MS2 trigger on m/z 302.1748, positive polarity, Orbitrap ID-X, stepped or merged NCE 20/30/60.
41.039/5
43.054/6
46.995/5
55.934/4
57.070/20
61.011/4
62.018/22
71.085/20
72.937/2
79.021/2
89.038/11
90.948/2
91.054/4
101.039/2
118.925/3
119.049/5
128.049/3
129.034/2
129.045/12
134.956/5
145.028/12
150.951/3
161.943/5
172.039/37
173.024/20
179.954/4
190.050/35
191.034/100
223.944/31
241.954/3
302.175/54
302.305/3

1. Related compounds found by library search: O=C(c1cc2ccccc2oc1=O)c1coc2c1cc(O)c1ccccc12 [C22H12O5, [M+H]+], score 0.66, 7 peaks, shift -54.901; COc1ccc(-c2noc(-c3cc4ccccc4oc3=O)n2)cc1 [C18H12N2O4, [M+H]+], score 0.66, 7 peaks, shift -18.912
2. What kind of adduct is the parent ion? [M+H]+
3. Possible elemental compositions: C18H23NO3 (-0.9 ppm), C10H25ClFN5O2 (-1.9 ppm), C11H23N7OS (-3.2 ppm); 12 CHNOPSFCl formulas within 5 ppm
4. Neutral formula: C18H23NO3
5. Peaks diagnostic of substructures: 57.070 = butyl cation
6. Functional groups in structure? amide; benzene ring
7. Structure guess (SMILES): CCCCC(CC)CNC(=O)c1cc2ccccc2c(=O)o1
